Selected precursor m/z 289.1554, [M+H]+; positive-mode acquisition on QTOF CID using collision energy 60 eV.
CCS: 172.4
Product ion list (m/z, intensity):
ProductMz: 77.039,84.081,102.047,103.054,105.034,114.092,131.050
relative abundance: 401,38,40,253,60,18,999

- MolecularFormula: C16H20N2O3
- Enter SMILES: O=C(NCc1cc2ccccc2o1)C1CN(CC)CCO1
